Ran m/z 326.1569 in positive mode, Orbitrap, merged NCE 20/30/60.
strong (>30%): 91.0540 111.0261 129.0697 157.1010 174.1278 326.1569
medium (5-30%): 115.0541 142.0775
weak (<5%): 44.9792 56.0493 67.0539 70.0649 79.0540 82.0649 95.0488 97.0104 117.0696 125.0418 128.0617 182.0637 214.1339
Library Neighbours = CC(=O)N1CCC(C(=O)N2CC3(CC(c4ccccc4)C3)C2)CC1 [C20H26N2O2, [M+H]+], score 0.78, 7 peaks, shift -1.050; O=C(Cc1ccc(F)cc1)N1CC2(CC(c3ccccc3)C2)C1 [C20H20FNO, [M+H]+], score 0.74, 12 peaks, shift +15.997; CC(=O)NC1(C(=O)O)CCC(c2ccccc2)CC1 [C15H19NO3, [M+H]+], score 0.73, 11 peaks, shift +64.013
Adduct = [M+H]+
Formula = C20H23NOS
Precursor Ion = C20H24NOS+
Rdbe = 10
Groups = amide, benzene ring, thiophene
Smiles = Cc1ccsc1CCC(=O)N1CC2(CC(c3ccccc3)C2)C1
